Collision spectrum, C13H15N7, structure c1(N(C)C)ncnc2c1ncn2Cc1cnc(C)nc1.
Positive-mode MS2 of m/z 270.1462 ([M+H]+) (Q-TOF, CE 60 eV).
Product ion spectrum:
m/z 80.0506 / 100, 93.0332 / 24, 107.0614 / 18 C6H7N2+, 120.0440 / 67 C5H4N4+, 121.0518 / 50 C5H5N4+, 122.0593 / 24, 149.0702 / 14 C6H7N5+, 164.0938 / 49 C7H10N5+
